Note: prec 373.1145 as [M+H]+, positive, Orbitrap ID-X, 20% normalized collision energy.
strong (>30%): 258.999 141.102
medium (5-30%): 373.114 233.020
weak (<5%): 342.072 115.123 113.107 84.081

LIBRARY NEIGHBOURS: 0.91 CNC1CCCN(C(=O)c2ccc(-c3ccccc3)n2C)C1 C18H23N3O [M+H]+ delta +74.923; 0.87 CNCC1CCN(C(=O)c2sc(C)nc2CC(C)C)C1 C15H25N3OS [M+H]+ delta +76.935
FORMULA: C18H20N4OS2
FRAGMENTS: 258.999 C12H7N2OS2+, 233.020 C11H9N2S2+, 141.102 C7H13N2O+, 113.107 C6H13N2+, 84.081 C5H10N+
GROUPS: amide, secondary amine, aniline nitrogen, benzene ring, piperidine, thiophene, thiazole
SMILES: CNC1CCCN(C(=O)c2cc3sc(Nc4ccccc4)nc3s2)C1
